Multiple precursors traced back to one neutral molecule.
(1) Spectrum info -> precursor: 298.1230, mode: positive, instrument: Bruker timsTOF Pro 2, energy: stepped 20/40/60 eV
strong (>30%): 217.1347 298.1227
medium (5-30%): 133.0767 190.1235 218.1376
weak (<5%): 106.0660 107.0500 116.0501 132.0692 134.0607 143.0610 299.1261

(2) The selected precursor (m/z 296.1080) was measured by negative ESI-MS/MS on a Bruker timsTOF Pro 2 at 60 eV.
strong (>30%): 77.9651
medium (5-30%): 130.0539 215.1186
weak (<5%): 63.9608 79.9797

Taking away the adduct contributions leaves 297.1157 from 298.1230 as [M+H]+; 297.1153 from 296.1080 as [M-H]-.
1. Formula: C13H19N3O3S
2. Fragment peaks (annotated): from the [M-H]- precursor, 215.1186 C13H15N2O-, 130.0539 C8H6N2-, 77.9651 NO2S-
3. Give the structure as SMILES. CC(C)(C)C(=O)Nc1ccc2c(c1)N(S(N)(=O)=O)CC2
